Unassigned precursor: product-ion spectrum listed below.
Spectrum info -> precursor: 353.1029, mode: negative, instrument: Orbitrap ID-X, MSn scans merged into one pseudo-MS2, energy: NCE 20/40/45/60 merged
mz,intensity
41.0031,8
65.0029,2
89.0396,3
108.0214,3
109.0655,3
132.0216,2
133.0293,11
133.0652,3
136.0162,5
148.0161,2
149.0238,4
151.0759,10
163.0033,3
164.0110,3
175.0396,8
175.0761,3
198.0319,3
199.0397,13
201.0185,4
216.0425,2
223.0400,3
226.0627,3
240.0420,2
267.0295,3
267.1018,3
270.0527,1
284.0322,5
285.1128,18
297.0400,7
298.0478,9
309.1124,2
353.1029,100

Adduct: [M-H]-
Formula: C20H18O6
Smiles: Oc1cc(O)ccc1-c1coc2c(CC=C(C)C)c(O)cc(O)c2c1=O
Name: 2,3-Dehydrokievitone
